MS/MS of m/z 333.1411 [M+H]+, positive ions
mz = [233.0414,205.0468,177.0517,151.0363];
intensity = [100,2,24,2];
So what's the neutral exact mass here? 332.1336. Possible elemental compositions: C18H18F2N2O2 (+0.6 ppm), C11H21N6O4P (-7.1 ppm), C20H25ClS (-8.2 ppm); 62 CHNOPSFCl formulas within 10 ppm. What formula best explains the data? C18H18F2N2O2. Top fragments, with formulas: 233.0414 C13H7F2O2+, 177.0517 C11H7F2+. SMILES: c1(F)ccc(Oc2ccc(C(=O)N3CCCNCC3)cc2)c(F)c1. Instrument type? Bruker timsTOF Pro 2. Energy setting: 40 eV. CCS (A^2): 184.7.
